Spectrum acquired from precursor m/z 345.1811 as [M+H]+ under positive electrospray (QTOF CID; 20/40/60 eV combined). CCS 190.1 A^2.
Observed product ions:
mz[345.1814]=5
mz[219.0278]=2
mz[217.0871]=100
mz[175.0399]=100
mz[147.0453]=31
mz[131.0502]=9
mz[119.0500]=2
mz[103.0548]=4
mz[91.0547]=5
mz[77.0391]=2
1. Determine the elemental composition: C19H24N2O4
2. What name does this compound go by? 1-(7-propoxy-2H-chromene-3-carbonyl)piperidine-3-carboxamide
3. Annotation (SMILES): CCCOc1ccc2c(c1)OCC(C(=O)N1CCCC(C(N)=O)C1)=C2
